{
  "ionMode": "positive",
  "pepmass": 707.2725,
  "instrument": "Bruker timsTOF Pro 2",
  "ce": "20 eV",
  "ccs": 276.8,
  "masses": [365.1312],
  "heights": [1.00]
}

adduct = [2M+Na]+
formula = C16H23FN2O3S
precursor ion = C32H46F2N4NaO6S2+
